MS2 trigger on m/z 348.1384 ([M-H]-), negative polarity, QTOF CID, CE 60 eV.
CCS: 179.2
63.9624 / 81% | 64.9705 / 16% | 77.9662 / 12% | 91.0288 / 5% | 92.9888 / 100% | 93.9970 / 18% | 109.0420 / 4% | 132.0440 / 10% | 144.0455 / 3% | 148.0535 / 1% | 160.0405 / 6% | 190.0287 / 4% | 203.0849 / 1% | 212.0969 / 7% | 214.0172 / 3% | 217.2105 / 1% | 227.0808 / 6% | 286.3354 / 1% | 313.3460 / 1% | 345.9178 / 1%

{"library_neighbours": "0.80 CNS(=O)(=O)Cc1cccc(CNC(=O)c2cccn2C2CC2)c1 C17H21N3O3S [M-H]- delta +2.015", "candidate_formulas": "C17H23N3O3S (-1.0 ppm), C15H17F2N7O (-1.7 ppm), C17H20FN3O4 (+5.4 ppm), C13H24F4NO3P (+7.7 ppm), C18H21F2N3S (+9.3 ppm); 60 CHNOPSFCl formulas within 10 ppm", "formula": "C17H23N3O3S", "precursor_ion": "C17H22N3O3S-", "fragments": "93.9970 CH4NO2S-, 92.9888 CH3NO2S-, 77.9662 NO2S-, 64.9705 HO2S-, 63.9624 O2S-", "smiles": "CNS(=O)(=O)Cc1cccc(CNC(=O)c2cccn2C(C)C)c1", "name": "N-({3-[(methylsulfamoyl)methyl]phenyl}methyl)-1-(propan-2-yl)-1H-pyrrole-2-carboxamide"}
